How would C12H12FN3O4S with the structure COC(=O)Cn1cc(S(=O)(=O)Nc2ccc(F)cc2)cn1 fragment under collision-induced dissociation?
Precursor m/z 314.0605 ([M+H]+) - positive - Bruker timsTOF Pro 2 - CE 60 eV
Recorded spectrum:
s > 30 %: [80.0371 [C4H4N2+], 83.0298, 110.0402 [C6H5FN+], 111.0484]
m 5–30 %: [95.0281, 122.0405, 124.0560, 161.0526]
CCS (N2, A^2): 170.0
